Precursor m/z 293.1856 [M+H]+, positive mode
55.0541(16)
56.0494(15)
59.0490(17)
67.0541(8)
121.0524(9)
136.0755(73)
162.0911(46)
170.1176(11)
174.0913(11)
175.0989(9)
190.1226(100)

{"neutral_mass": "292.1787", "candidate_formulas": "C14H26F2N2S (-0.5 ppm), C16H24N2O3 (-1.3 ppm), C16H27ClF2 (+4.8 ppm); 7 CHNOPSFCl formulas within 5 ppm", "formula": "C16H24N2O3", "precursor_ion": "C16H25N2O3+", "smiles": "COc1ccccc1N1CCC(NC(=O)C(C)OC)CC1", "instrument": "Orbitrap ID-X", "collision_energy": "NCE 45%"}
